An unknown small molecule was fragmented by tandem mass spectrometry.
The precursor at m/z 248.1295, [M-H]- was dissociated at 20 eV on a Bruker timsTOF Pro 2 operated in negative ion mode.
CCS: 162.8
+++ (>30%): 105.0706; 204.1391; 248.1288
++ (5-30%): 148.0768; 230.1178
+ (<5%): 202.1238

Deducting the [M-H]- adduct from the precursor gives 248.1295 + 1.0073 = 249.1368 Da.
Formula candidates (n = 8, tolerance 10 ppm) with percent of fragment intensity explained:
C14H19NO3 +1.1 ppm, 100%
C8H20N5O2P +5.3 ppm, 100%
C7H16FN7O2 +7.3 ppm, 98%
Fragment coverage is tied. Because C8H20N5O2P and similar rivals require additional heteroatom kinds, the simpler C14H19NO3 is chosen (+1.1 ppm; RDBE 6).
Diagnostic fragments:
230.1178 C14H16NO2-, loss of water (H2O)
204.1391 C13H18NO-, loss of carbon dioxide (CO2)
202.1238 C13H16NO-, loss of formic acid (or H2O + CO) (CH2O2)
148.0768 C9H10NO-, loss of C5H8O2
105.0706 C8H9-, loss of C6H9NO3
Fragment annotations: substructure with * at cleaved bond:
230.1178 *C(=O)CC(C)CNC(=O)c1c(C)cccc1C
204.1391 *CC(C)CNC(=O)c1c(C)cccc1C
202.1238 *CC(C)CNC(=O)c1c(C)cccc1C
148.0768 *NC(=O)c1c(C)cccc1C
Name: 4-[(2,6-dimethylphenyl)formamido]-3-methylbutanoic acid; Formula: C14H19NO3; SMILES: Cc1cccc(C)c1C(=O)NCC(C)CC(=O)O
